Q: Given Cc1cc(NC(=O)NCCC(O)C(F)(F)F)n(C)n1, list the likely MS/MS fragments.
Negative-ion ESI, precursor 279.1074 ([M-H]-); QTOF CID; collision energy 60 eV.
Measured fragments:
LARGE: 95.0487
MEDIUM: 68.9960, 108.0567, 110.0723
SMALL: 111.0071
CCS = 169.5
